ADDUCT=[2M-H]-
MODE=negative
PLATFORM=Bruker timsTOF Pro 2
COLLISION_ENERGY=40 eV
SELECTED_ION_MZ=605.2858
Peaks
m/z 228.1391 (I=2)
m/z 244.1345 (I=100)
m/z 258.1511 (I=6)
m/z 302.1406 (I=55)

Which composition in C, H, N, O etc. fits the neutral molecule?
C17H21NO4
Can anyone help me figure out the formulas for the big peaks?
302.1406 C17H20NO4-, 258.1511 C16H20NO2-, 244.1345 C15H18NO2-
In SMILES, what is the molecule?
Cc1cc(OCC(=O)O)ccc1NC(=O)C1CCC=CCC1
